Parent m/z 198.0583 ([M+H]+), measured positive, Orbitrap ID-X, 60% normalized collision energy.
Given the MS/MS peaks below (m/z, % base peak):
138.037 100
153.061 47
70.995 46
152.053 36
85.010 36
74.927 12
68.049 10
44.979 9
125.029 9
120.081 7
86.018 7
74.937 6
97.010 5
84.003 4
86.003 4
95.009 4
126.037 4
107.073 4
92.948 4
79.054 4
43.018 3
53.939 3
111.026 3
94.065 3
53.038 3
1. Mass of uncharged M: 197.0510
2. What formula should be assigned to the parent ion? C9H12NO2S+
3. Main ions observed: 153.061 C8H11NS+, 152.053 C8H10NS+, 138.037 C7H8NS+, 126.037 C6H8NS+, 125.029 C6H7NS+, 97.010 C5H5S+, 43.018 C2H3O+
4. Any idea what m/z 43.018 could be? C2H3O+
5. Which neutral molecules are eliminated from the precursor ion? CH2O2 (formic acid (or H2O + CO)) to 152.053; C2H4O2 (acetic acid) to 138.037
6. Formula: C9H11NO2S
7. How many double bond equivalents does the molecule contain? 5
8. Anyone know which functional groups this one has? carboxylic acid, thiazole
9. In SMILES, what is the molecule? Cc1nc(C2CC2)sc1CC(=O)O
